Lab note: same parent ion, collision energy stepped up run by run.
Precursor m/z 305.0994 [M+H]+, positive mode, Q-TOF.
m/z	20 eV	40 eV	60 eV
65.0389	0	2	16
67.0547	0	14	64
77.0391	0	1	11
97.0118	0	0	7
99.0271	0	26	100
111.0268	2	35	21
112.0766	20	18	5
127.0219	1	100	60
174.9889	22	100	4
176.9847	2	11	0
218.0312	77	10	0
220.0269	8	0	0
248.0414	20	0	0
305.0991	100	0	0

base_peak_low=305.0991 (C12H21N2O3S2+); base_peak_high=99.0271 (C5H7S+)
FRAGMENTS: 248.0414 C9H14NO3S2+, 218.0312 C8H12NO2S2+, 174.9889 C6H7O2S2+, 112.0766 C6H10NO+, 111.0268 C6H7S+, 99.0271 C5H7S+, 67.0547 C5H7+, 65.0389 C5H5+
FORMULA: C12H20N2O3S2
SMILES: c1c(S(=O)(=O)N2CCOC(C(C)N)C2)sc(C)c1C
